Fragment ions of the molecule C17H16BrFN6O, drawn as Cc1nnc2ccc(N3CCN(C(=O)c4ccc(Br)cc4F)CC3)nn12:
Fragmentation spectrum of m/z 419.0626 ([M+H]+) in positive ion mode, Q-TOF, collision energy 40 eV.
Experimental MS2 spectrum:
200.9352  100
419.0636  84
135.0670  45
269.9926  20
176.0934  10
151.0616  6
323.0183  4
84.0685  3
70.0655  2
